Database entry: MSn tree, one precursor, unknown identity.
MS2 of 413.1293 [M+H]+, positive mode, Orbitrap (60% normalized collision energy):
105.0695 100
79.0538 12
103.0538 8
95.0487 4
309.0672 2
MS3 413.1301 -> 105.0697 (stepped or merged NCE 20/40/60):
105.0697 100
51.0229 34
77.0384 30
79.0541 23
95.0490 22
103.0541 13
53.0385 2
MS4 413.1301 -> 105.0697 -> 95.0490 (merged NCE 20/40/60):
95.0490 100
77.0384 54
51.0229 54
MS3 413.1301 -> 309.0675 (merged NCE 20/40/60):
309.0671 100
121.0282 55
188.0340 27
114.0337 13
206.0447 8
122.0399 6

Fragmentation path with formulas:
C25H18FN2O3+ -(C17H9FN2O3)-> C8H9+
C25H18FN2O3+ -(C8H8)-> C17H10FN2O3+
Question: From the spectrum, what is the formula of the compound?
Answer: C25H17FN2O3
Question: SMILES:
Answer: c1(-c2ccccc2F)nc2oc3ccccc3c(=O)c2c(=O)n1CCc1ccccc1
